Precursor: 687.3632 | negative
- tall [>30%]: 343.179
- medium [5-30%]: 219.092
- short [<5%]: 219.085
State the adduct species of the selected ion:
[2M-H]-
Neutral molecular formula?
C18H24N4O3
What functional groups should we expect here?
amide; benzene ring; imidazole
Give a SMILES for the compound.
CC(NC(=O)CC1CCCCC1)C(=O)Nc1ccc2[nH]c(=O)[nH]c2c1
Assigned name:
2-(2-cyclohexylacetamido)-N-(2-oxo-2,3-dihydro-1H-1,3-benzodiazol-5-yl)propanamide
MS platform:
Bruker timsTOF Pro 2
Collision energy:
40 eV
CCS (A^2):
252.8
